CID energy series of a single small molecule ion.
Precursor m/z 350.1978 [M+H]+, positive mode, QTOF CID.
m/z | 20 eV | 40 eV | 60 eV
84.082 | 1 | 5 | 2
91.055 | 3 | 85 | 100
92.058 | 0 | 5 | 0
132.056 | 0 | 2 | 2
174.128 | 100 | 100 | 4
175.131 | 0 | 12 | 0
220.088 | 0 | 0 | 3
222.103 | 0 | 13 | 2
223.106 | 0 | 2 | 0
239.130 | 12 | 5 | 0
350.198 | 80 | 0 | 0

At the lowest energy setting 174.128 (C12H16N+) is the base peak; at the highest, 91.055 (C7H7+) is.
What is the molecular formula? C20H23N5O
Can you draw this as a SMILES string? O=C(NCc1nc2cccnc2[nH]1)C1CCCCN1Cc1ccccc1
